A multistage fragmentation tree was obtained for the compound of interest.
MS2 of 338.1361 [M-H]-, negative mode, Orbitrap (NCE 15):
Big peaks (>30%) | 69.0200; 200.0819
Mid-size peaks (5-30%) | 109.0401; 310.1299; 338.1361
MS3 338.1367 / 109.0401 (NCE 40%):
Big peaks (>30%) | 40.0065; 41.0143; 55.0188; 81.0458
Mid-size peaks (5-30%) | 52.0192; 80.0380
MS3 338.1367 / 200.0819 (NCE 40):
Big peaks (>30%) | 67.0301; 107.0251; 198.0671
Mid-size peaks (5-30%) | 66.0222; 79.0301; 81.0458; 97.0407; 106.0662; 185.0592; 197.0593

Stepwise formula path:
C16H16N7O2-, minus C11H11N5O gives C5H5N2O-
C16H16N7O2-, minus C5H6N4O gives C11H10N3O-
{"formula": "C16H17N7O2", "smiles": "Cn1ccnc1C(=O)c1cccc(NC(=O)CCCn2cnnn2)c1"}
